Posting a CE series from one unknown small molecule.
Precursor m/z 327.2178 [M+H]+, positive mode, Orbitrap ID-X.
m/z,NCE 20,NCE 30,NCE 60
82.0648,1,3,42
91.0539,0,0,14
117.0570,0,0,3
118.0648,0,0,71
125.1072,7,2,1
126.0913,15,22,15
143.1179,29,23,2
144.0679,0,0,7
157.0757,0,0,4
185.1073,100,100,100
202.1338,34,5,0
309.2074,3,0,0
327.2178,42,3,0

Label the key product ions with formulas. 202.1338 C12H16N3+; 185.1073 C12H13N2+; 143.1179 C7H15N2O+; 126.0913 C7H12NO+; 91.0539 C7H7+; 82.0648 C5H8N+. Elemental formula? C19H26N4O. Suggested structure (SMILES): CCC(NC(=O)CCC1CCNC1)c1ncc(-c2ccccc2)[nH]1.
